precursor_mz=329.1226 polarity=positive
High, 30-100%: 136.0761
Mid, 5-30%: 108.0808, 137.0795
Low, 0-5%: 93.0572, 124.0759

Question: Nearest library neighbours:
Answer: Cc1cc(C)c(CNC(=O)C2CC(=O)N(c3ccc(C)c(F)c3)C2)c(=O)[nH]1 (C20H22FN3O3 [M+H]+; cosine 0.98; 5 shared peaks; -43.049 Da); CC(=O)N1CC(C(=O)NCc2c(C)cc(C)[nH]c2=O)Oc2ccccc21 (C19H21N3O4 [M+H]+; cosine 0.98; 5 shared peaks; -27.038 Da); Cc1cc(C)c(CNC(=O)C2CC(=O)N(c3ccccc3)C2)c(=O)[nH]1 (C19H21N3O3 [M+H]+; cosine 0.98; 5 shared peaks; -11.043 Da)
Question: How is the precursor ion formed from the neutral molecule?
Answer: [M+H]+
Question: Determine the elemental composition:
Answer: C14H15F3N4O2
Question: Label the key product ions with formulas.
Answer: 136.0761 C8H10NO+; 124.0759 C7H10NO+; 108.0808 C7H10N+
Question: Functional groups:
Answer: amide; pyridine; pyrazole; trifluoromethyl
Question: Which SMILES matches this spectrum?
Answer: Cc1cc(C)c(CNC(=O)Cn2ccc(C(F)(F)F)n2)c(=O)[nH]1
Question: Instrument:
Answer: Bruker timsTOF Pro 2
Question: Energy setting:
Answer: 40 eV
Question: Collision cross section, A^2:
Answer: 169.9
